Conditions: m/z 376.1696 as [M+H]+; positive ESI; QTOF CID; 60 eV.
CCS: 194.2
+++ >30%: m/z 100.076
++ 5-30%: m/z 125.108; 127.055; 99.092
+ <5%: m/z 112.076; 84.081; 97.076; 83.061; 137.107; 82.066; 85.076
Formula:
C19H25N3O3S
Which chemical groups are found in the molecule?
amide, tertiary amine, sulfonamide, benzene ring, piperazine
Can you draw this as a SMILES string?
C1CN(CCCC(=O)NC)CCN1S(=O)(=O)c1ccc2ccccc2c1
Identity:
N-methyl-4-[4-(naphthalene-2-sulfonyl)piperazin-1-yl]butanamide
